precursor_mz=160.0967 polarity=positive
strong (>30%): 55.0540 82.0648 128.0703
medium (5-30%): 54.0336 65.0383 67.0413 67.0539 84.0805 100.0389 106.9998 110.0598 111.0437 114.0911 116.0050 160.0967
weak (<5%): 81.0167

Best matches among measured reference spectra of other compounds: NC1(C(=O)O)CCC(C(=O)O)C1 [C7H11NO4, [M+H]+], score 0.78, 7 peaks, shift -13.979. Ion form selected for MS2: [M+H]+. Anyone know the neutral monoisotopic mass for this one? 159.0895. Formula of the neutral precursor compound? C7H13NO3. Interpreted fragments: 128.0703 C6H10NO2+, 100.0389 C4H6NO2+, 82.0648 C5H8N+, 67.0539 C5H7+, 67.0413 C4H5N+, 65.0383 C5H5+, 55.0540 C4H7+, 54.0336 C3H4N+. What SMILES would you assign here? COC1(C(N)C(=O)O)CCC1. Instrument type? Orbitrap ID-X. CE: merged NCE 15/20/60.
